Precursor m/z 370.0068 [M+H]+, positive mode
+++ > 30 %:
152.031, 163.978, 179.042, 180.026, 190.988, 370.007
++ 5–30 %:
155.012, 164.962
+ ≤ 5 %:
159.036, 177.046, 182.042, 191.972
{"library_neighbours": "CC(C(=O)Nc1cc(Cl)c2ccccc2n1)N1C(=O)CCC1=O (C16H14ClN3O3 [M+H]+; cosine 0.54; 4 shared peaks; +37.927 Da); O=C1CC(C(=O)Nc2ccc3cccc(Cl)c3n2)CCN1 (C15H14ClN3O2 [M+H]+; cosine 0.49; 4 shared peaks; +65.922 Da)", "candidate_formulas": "C14H7Cl2F2N5O (-0.1 ppm), C11H12FNO8S2 (+1.9 ppm), C21H8NO2PS (-4.9 ppm); 78 CHNOPSFCl formulas within 5 ppm", "formula": "C14H7Cl2F2N5O", "fragments": "164.962 C4H3Cl2N2O+", "rdbe": "12", "smiles": "O=c1c(Cl)c(Cl)cnn1-c1cc(Nc2c(F)cccc2F)ncn1", "name": "4,5-dichloro-2-[6-(2,6-difluoroanilino)-4-pyrimidinyl]-3(2H)-pyridazinone", "instrument": "Orbitrap ID-X", "collision_energy": "NCE 20/45/60 merged"}
